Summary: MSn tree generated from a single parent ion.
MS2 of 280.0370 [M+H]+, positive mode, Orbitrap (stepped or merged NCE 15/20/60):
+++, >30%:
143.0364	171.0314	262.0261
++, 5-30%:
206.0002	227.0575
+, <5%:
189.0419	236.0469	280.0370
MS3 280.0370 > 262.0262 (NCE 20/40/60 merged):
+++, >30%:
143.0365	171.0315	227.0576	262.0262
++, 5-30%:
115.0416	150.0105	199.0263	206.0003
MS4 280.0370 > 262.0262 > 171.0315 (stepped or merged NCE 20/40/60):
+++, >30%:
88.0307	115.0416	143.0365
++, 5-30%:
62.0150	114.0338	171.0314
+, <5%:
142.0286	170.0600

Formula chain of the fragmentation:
C13H11ClNO4+ -(H2O)-> C13H9ClNO3+ -(C3H4ClO)-> C10H5NO2+
Neutral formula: C13H10ClNO4. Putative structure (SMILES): O=C(O)c1c[nH]cc1-c1cc(Cl)c2c(c1)OCCO2.
